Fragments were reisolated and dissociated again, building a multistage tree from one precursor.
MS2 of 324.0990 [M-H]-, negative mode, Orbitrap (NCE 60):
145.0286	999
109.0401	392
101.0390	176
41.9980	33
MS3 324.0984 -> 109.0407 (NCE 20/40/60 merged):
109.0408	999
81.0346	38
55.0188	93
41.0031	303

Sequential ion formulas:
C17H14N3O4- -(C12H9NO3)-> C5H5N2O-
Formula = C17H15N3O4
Smiles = Cc1ccc(=O)n(CCNC(=O)c2cc(=O)c3ccccc3o2)n1
